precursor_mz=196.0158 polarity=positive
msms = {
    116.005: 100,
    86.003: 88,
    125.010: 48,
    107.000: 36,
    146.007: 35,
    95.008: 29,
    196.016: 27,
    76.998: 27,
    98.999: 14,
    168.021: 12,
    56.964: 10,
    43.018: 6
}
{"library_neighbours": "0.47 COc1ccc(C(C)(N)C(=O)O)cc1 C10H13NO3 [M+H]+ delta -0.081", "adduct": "[M+H-H2O]+", "candidate_formulas": "C8H8NO4P (0.0 ppm), C7H10ClF2NS (+0.2 ppm), C9H8ClNO3 (-0.9 ppm), C7H4FN3O4 (+2.4 ppm), C4H9Cl2N5O (+3.2 ppm); 6 CHNOPSFCl formulas within 5 ppm", "formula": "C9H8ClNO3", "fragments": "168.021 C8H7ClNO+, 43.018 C2H3O+", "smiles": "CC(=O)Nc1ccc(Cl)c(C(=O)O)c1", "name": "5-acetamido-2-chlorobenzoic acid", "instrument": "Orbitrap ID-X", "collision_energy": "NCE 20/30/60 merged"}
